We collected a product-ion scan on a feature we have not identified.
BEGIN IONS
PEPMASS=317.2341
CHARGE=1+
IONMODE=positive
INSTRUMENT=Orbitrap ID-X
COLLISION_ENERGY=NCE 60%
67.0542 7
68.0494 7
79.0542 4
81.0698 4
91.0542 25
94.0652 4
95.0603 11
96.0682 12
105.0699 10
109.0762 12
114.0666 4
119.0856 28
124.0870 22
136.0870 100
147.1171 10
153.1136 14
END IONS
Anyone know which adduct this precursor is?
[M+H]+
Provide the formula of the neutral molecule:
C18H28N4O
Q: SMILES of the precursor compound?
Cn1nc(C2CC2)nc1CNC1(CO)C2CC3CC(C2)CC1C3
